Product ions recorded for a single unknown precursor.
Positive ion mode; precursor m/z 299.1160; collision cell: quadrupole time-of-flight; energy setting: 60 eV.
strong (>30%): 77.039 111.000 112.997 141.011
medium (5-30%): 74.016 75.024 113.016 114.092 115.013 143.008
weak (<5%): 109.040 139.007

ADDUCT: [M+H]+
PRECURSOR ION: C14H20ClN2O3+
FORMULA: C14H19ClN2O3
SMILES: CCCNC(=O)CCNC(=O)COc1ccc(Cl)cc1
NAME: 3-[2-(4-chlorophenoxy)acetamido]-N-propylpropanamide
